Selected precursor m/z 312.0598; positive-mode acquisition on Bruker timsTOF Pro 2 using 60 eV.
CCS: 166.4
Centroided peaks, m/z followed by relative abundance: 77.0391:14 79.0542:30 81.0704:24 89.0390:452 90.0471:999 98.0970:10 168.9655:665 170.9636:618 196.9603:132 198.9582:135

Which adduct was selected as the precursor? [M+H]+
Predicted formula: C14H18BrNO2
Can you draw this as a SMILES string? Cc1cc(Br)cc(C(=O)N2CCCC2(C)CO)c1
